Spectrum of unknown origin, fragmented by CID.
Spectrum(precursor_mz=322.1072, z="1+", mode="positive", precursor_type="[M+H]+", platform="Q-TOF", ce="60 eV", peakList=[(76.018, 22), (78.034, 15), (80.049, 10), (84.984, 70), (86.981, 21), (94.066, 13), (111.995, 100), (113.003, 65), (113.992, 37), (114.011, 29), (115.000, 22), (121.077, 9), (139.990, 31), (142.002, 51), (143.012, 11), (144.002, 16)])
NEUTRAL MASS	321.0993
PRECURSOR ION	C14H17ClN5O2+
FRAGMENTS	139.990 C6H3ClNO+, 114.011 C5H5ClN+, 111.995 C5H3ClN+, 78.034 C5H4N+, 76.018 C5H2N+
FORMULA	C14H16ClN5O2
RDBE	9
GROUPS	amide, methoxy, pyridine, pyrrolidine, aryl chloride
SMILES	COC1CN(C(=O)c2ccncc2Cl)CC1c1cn(C)nn1
